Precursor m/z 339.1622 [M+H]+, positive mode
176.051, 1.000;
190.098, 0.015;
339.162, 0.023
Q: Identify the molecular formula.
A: C19H19FN4O
Q: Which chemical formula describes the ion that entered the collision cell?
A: C19H20FN4O+
Q: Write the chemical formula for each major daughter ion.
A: 176.051 C10H7FNO+
Q: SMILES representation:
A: Cn1cc(C(=O)N2CCC(c3ccncn3)CC2)c2cc(F)ccc21
Q: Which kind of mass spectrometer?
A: Bruker timsTOF Pro 2
Q: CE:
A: 20 eV
Q: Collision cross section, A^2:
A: 182.9
